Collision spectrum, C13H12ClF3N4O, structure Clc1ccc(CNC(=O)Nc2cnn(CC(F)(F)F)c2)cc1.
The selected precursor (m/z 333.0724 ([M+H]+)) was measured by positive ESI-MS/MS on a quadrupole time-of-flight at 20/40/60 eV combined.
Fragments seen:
89.0391 7
99.0001 4
125.0162 100
166.0595 4
192.0389 15
333.0733 33
